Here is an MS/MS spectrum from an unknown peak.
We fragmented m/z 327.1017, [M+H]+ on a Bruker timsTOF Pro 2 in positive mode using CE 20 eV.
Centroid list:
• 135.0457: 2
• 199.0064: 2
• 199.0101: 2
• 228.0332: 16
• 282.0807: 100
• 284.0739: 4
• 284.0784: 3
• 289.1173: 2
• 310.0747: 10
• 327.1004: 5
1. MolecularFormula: C14H18N2O5S
2. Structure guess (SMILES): COC(=O)c1ccc(S(=O)(=O)N2CCCC(C(N)=O)C2)cc1
